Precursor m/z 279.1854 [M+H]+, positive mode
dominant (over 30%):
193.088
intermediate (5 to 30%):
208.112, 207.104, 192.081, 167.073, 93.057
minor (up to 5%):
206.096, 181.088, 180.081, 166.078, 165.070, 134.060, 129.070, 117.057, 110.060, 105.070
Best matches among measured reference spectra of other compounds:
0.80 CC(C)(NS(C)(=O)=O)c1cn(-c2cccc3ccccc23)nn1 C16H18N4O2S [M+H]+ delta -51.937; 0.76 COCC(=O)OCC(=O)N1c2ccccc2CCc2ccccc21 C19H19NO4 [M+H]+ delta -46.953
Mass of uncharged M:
278.1783
Neutral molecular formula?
C19H22N2
MS2 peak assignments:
208.112 C15H14N+, 193.088 C14H11N+, 192.081 C14H10N+
Which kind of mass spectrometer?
Orbitrap ID-X
CE:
60% (normalized)
